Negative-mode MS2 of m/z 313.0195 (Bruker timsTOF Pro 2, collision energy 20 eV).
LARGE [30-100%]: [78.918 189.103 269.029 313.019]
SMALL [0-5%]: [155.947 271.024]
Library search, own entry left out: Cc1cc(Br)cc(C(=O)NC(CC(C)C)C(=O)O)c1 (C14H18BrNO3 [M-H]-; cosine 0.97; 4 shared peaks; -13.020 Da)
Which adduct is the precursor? [M-H]-
Neutral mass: 314.0266
Determine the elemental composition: C12H15BrN2O3
Which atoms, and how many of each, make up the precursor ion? C12H14BrN2O3-
Major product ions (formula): 269.029 C11H14BrN2O-, 189.103 C11H13N2O-, 78.918 Br-
What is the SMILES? CCC(C)C(NC(=O)c1ccc(Br)cn1)C(=O)O
